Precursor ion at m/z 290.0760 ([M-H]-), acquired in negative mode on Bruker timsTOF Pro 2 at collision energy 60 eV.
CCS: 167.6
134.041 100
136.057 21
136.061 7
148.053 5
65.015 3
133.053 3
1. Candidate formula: C14H14FN3OS
2. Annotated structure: CCNc1nc(C(=O)N2CCc3c(F)cccc32)cs1
3. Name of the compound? N-ethyl-4-(4-fluoro-2,3-dihydro-1H-indole-1-carbonyl)-1,3-thiazol-2-amine
